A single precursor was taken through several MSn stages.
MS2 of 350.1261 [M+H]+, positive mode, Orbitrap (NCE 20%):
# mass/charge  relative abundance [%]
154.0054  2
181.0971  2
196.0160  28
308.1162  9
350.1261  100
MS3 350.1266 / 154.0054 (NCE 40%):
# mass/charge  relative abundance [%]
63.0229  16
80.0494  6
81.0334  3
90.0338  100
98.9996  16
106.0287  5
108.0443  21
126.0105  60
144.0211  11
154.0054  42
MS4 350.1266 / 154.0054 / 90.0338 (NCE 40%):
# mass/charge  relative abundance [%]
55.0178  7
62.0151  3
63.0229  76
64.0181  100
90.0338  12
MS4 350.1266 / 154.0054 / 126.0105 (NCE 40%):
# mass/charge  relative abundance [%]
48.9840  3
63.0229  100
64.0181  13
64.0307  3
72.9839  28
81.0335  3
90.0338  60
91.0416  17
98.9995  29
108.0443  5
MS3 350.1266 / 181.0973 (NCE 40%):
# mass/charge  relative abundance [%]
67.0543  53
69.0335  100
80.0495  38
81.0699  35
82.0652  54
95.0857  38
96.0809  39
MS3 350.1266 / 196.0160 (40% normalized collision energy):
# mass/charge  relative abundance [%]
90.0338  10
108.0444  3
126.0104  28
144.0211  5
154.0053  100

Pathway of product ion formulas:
C17H21ClN3O3+, minus C10H16N2O2 gives C7H5ClNO+, minus CHClO gives C6H4N+
C17H21ClN3O3+, minus C10H16N2O2 gives C7H5ClNO+, minus CO gives C6H5ClN+
C17H21ClN3O3+, minus C8H8ClNO gives C9H13N2O2+
C17H21ClN3O3+, minus C8H14N2O gives C9H7ClNO2+
Determine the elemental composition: C17H20ClN3O3
Which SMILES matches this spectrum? C1CN(C(=O)c2ccc(NC(C)=O)c(Cl)c2)CCC12CNC(=O)C2
